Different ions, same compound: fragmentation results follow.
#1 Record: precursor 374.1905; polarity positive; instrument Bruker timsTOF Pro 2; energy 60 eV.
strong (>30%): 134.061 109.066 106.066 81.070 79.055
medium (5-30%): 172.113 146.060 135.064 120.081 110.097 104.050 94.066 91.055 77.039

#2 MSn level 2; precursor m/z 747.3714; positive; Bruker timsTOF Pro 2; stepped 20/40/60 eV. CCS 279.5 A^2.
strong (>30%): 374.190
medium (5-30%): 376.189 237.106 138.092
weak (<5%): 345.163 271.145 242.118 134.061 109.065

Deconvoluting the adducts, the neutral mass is 373.1832 from 374.1905 as [M+H]+; 373.1821 from 747.3714 as [2M+H]+.
Formula	C20H27N3O2S
Fragments	from the [M+H]+ precursor, 134.061 C8H8NO+, 109.066 C7H9O+, 106.066 C7H8N+, 81.070 C6H9+, 79.055 C6H7+
Smiles	Cc1c(NC(=O)C2CC23CCNCC3)cccc1C(=O)N1CCSCC1
